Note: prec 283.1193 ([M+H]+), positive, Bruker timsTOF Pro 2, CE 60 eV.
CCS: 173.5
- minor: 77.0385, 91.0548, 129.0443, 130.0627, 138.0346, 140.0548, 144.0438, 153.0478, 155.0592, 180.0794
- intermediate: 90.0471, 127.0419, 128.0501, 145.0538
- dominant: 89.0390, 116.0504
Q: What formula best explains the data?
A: C15H14N4O2
Q: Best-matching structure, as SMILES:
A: CCn1cc(NC(=O)c2cc(O)nc3ccccc23)cn1
